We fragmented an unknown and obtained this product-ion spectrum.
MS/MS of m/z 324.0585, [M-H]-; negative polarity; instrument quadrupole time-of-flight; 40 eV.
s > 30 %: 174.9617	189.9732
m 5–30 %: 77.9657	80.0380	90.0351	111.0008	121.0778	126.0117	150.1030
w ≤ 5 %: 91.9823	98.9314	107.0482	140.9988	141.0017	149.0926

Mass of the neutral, [M-H]- basis: 324.0585 + 1.0073 = 325.0658 Da
Taking C14H16ClN3O2S from the 80 candidates at 10 ppm (+1.8 ppm error, RDBE 8).
Fragment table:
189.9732 C6H5ClNO2S-, loss of C8H10N2
174.9617 C6H4ClO2S-, loss of C8H11N3
150.1030 C8H12N3-, loss of C6H3ClO2S
121.0778 C7H9N2-, loss of C7H6ClNO2S
90.0351 C6H4N-, loss of C8H11ClN2O2S
80.0380 C4H4N2-, loss of C10H11ClNO2S
77.9657 NO2S-, loss of C14H15ClN2
Fragment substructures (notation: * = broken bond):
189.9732 *N(*)S(=O)(=O)c1ccccc1Cl
174.9617 *S(=O)(=O)c1ccccc1Cl
150.1030 *N1CCCC(c2ncc[nH]2)C1
80.0380 *C(*)c1ncc[nH]1
Taken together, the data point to O=S(=O)(c1ccccc1Cl)N1CCCC(c2ncc[nH]2)C1 (C14H16ClN3O2S).
